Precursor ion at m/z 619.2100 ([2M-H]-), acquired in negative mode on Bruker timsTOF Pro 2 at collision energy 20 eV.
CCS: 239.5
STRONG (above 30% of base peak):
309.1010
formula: C15H19ClN2O3
